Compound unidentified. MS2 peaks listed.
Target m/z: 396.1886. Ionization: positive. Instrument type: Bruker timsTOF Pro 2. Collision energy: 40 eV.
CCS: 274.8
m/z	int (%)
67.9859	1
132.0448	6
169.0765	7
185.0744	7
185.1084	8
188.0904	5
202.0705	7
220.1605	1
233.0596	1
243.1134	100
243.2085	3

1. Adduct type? [M+H]+
2. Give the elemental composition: C20H24F3N3O2
3. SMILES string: Cn1cc(CNCC2(C(F)(F)F)CCC2)c(-c2ccc3c(c2)OCCCO3)n1
